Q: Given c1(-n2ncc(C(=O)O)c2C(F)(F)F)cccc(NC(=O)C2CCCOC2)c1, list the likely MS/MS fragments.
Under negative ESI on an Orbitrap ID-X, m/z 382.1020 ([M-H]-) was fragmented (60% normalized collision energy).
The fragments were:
# M/Z;Rel. Int.;Annotation
88.000;148;
107.061;1000;
122.024;216;
186.047;671;
203.095;465;C12H13NO2-
219.113;126;
235.084;154;
291.094;241;
